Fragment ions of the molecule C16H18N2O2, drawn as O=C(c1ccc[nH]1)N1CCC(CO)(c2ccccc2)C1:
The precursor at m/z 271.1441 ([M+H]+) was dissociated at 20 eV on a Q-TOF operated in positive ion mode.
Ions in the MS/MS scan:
big peaks: 178.1235 [C11H16NO+], 160.1127 [C11H14N+]
mid-size peaks: 271.1450 [C16H19N2O2+], 143.0864 [C11H11+]
small peaks: 94.0289 [C5H4NO+], 91.0546 [C7H7+], 253.1344 [C16H17N2O+]
CCS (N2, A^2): 161.7
